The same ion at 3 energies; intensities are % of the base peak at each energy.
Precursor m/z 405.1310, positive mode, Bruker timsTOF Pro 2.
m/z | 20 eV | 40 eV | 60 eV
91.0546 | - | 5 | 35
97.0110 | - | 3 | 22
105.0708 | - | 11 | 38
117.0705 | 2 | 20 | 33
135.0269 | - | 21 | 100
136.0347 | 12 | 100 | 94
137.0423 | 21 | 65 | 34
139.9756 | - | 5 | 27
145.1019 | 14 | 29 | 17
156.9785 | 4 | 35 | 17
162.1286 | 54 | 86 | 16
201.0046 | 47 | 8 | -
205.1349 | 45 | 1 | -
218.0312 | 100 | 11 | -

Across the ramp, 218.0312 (C8H12NO2S2+) is the base peak at the low end and 135.0269 (C8H7S+) at the high end.
- PRECURSOR_TYPE: [M+H]+
- Fragmentation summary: 218.0312 C8H12NO2S2+, 205.1349 C12H17N2O+, 201.0046 C8H9O2S2+, 162.1286 C11H16N+, 156.9785 C6H5OS2+, 145.1019 C11H13+, 139.9756 C6H4S2+, 137.0423 C8H9S+
- So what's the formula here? C20H24N2O3S2
- Give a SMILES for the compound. Cc1ccccc1C1(CNC(=O)NC2CC(C)S(=O)(=O)c3sccc32)CC1
